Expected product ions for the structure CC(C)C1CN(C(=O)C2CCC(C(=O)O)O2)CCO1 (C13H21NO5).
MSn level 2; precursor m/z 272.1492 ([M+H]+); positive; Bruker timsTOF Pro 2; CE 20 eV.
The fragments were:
226.1447 = 100; 272.1500 = 58; 198.1498 = 26; 130.1234 = 10; 204.0873 = 5; 216.0874 = 4; 158.0819 = 4; 170.0818 = 3; 142.0869 = 3; 186.0769 = 2; 87.0449 = 2
